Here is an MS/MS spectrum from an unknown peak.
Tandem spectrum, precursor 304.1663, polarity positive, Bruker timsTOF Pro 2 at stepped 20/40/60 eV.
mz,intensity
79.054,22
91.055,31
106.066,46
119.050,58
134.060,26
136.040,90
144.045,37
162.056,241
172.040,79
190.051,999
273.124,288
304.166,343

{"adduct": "[M+H]+", "neutral_mass": "303.1583", "precursor_ion": "C16H22N3O3+", "fragments": "273.124 C15H17N2O3+, 190.051 C10H8NO3+, 172.040 C10H6NO2+, 162.056 C9H8NO2+, 136.040 C7H6NO2+", "neutral_losses": "CH5N (methylamine) to 273.124", "formula": "C16H21N3O3", "rdbe": "8", "groups": "amide, lactam, secondary amine, benzene ring, piperidine", "smiles": "CNC1CCCN(C(=O)c2cccc3c2OC(C)C(=O)N3)C1"}
